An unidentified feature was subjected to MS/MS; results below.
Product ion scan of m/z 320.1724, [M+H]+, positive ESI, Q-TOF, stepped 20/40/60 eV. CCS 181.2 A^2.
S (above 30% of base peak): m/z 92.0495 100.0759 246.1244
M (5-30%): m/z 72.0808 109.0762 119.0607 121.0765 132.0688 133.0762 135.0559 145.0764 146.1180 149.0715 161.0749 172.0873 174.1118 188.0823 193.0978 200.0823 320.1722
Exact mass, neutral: 319.1644
Interpret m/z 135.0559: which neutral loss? C8H15N3O2
Elemental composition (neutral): C15H21N5O3
IHD? 8
Top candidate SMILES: CCOC(Cn1cc(C(=O)Nc2cc(C)ccn2)nn1)OCC
